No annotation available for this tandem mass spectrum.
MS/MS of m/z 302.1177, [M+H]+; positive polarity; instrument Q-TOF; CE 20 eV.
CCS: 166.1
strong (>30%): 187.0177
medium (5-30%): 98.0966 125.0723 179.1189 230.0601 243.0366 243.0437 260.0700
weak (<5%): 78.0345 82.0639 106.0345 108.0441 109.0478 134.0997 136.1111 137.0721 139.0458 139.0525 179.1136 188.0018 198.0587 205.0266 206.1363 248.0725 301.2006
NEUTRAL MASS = 301.1096
FORMULA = C12H19N3O4S
RDBE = 5
GROUPS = amide; alcohol; sulfonamide
SMILES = Cn1cc(S(=O)(=O)N(CCO)C2CCC2)cc1C(N)=O
